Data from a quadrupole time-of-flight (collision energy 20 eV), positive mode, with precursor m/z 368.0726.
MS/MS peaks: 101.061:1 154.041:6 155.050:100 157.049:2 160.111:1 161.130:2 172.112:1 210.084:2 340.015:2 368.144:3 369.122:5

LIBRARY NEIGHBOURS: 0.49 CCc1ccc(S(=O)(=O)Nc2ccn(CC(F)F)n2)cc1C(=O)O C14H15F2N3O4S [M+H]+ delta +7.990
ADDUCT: [M+H]+
FORMULA: C17H18ClNO4S
PRECURSOR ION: C17H19ClNO4S+
FRAGMENTS: 154.041 C8H9ClN+
SMILES: COC(=O)Cc1cccc(S(=O)(=O)N(C)c2ccc(C)c(Cl)c2)c1
NAME: methyl 2-{3-[(3-chloro-4-methylphenyl)(methyl)sulfamoyl]phenyl}acetate
